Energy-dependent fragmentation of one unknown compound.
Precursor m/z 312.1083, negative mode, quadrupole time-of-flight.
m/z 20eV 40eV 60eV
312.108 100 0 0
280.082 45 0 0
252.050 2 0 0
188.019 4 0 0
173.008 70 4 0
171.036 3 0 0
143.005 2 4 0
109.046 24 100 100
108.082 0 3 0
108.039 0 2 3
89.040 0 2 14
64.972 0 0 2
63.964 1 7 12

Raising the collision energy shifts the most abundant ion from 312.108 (C15H19FNO3S-) to 109.046 (C7H6F-).
1. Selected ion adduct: [M-H]-
2. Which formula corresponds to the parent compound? C15H20FNO3S
3. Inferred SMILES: COC1CC(NS(=O)(=O)Cc2cccc(F)c2)C12CCC2
